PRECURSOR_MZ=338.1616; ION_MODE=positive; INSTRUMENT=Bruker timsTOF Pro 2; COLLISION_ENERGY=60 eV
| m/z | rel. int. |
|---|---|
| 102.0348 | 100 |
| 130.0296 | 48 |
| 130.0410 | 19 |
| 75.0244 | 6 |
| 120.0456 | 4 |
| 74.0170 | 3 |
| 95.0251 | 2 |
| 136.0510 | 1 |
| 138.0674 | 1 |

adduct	[M+H]+
formula	C18H19N5O2
smiles	CCOc1ccnc(N2CCN(C(=O)c3ccc(C#N)cc3)CC2)n1
